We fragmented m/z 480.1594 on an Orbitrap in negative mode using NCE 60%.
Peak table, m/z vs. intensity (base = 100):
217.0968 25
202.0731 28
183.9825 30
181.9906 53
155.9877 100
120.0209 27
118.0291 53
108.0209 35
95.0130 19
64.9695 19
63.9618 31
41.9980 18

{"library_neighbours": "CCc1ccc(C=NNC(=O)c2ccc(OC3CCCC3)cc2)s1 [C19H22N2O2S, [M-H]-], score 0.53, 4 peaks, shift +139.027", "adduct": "[M-H]-", "neutral_mass": "481.1671", "formula": "C25H27N3O5S", "smiles": "CCc1noc(NC(C)=O)c1-c1ccc(OC)c(S(=O)(=O)N2CC=C(c3ccccc3)CC2)c1", "name": "N-(3-ETHYL-4-{4-METHOXY-3-[(4-PHENYL-1,2,3,6-TETRAHYDROPYRIDIN-1-YL)SULFONYL]PHENYL}-1,2-OXAZOL-5-YL)ACETAMIDE"}
